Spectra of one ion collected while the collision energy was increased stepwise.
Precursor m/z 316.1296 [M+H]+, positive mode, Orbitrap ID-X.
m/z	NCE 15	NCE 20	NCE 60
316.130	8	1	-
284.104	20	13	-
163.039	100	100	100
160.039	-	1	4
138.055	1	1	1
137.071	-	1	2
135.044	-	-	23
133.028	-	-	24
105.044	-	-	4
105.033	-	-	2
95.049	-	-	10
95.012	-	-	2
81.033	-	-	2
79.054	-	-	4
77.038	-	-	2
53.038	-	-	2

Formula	C16H17N3O4
Smiles	COC(=O)c1ccccc1C(=O)N1CCCC1c1nc(C)no1
